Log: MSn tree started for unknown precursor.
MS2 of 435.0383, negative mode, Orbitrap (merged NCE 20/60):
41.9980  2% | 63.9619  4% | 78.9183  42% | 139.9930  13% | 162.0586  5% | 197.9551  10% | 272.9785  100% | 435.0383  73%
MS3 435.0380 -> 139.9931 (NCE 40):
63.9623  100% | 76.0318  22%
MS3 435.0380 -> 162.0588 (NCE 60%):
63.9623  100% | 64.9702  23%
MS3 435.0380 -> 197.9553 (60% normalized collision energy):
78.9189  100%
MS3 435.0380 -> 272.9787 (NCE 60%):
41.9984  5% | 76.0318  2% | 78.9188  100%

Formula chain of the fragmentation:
C19H20BrN2O3S- -(C13H16BrN2O)-> C6H4O2S-
C19H20BrN2O3S- -(C13H8BrNO)-> C6H12NO2S-
C19H20BrN2O3S- -(C12H15NO2S)-> C7H5BrNO-
C19H20BrN2O3S- -(C6H12NO2S)-> C13H8BrNO-
1. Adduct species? [M-H]-
2. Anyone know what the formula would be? C19H21BrN2O3S
3. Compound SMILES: CN(C1CCCC1)S(=O)(=O)c1ccc(C(=O)Nc2cccc(Br)c2)cc1
